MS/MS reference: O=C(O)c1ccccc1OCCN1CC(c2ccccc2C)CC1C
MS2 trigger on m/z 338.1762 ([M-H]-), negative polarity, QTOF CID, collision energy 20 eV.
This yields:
# Intense (> 30 %)
93.035, 131.087, 174.129, 338.177
# Moderate (5–30 %)
145.101
# Faint (≤ 5 %)
294.182
CCS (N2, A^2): 184.9
